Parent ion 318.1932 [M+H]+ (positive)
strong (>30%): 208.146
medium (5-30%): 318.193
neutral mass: 317.1852
formula: C16H23N5O2
rdbe: 8
groups: tertiary amine, piperidine
smiles: CCc1nnc(C2CCCN(Cc3nc(C4CC4)no3)C2C)o1
instrument: Bruker timsTOF Pro 2
collision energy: 20 eV
ccs: 178.6
